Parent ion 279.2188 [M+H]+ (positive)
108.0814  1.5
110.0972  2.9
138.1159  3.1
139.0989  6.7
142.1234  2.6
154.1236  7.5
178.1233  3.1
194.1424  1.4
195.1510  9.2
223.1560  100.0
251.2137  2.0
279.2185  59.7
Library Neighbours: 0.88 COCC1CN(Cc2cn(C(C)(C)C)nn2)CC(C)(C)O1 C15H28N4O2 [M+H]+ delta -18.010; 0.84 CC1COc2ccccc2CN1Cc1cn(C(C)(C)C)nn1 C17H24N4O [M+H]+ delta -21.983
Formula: C15H26N4O
Fragments: 223.1560 C11H19N4O+; 154.1236 C9H16NO+; 139.0989 C6H11N4+
Rdbe: 5
Smiles: CC1CN(Cc2cn(C(C)(C)C)nn2)CC(C2CC2)O1
Instrument: Bruker timsTOF Pro 2
Collision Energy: 20 eV
Ccs: 173.3
